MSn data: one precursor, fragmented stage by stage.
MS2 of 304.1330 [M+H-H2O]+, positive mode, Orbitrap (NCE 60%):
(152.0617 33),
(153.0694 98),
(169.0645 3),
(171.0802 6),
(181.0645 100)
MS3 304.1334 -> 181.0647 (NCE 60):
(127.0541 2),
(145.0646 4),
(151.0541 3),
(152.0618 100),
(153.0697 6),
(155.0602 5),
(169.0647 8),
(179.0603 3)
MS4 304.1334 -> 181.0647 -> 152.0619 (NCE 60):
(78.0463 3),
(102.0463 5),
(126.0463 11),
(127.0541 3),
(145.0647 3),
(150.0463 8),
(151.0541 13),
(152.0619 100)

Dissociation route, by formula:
C20H18NO2+ -(C7H9NO)-> C13H9O+ -(CHO)-> C12H8+
1. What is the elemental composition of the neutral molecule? C20H19NO3
2. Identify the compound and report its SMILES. CC(O)(CNC(=O)c1ccc(-c2ccccc2)cc1)c1ccco1
